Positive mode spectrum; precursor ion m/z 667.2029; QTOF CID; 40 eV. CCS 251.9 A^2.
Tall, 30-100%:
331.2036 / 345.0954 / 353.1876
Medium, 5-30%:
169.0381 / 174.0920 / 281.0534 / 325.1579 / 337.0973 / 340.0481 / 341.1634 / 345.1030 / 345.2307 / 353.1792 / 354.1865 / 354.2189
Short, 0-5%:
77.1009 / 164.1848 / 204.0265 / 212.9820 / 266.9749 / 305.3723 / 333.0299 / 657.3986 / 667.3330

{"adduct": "[2M+Na]+", "formula": "C17H14N4O3", "smiles": "Cn1c(=O)oc2ccc(NCc3noc(-c4ccccc4)n3)cc21"}
